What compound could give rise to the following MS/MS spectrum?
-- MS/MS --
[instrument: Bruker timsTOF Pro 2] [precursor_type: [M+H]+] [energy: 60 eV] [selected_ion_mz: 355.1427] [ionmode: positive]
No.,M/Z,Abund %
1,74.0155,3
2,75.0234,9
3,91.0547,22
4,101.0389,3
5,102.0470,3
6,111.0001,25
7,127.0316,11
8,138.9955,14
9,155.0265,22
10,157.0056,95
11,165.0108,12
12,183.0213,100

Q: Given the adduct [M+H]+, what is the neutral mass? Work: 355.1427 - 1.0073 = 354.1354 Da.
Formula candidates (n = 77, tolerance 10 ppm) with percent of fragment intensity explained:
C17H23ClN2O4 +2.2 ppm, 100%
C16H23N2O5P +2.7 ppm, 100%
C15H20ClFN6O -4.8 ppm, 100%
C16H23N2O5P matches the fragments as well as C17H23ClN2O4; still, the formula is C17H23ClN2O4 (+2.2 ppm, RDBE 7).
Explaining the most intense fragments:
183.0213 C9H8ClO2+, loss of C8H16N2O2
165.0108 C9H6ClO+, loss of C8H18N2O3
157.0056 C7H6ClO2+, loss of C10H18N2O2
155.0265 C8H8ClO+, loss of C9H16N2O3
138.9955 C7H4ClO+, loss of C10H20N2O3
127.0316 C7H8Cl+, loss of C10H16N2O4
111.0001 C6H4Cl+, loss of C11H20N2O4
91.0547 C7H7+, loss of C10H17ClN2O4; benzyl/tropylium
75.0234 C6H3+, loss of C11H21ClN2O4
Substructures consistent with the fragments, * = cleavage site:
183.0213 *Cc1cc2c(cc1Cl)OCCO2
What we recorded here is 1-[(7-chloro-2,3-dihydro-1,4-benzodioxin-6-yl)methyl]-2-(methoxymethyl)-N-methylpyrrolidine-2-carboxamide, with formula C17H23ClN2O4 and SMILES CNC(=O)C1(COC)CCCN1Cc1cc2c(cc1Cl)OCCO2.
